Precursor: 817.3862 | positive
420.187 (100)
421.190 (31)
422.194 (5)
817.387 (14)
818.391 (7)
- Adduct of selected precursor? [2M+Na]+
- Formula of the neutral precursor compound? C20H26F3N3O2
- Instrument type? Bruker timsTOF Pro 2
- CE: 20 eV
- CCS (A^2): 275.0
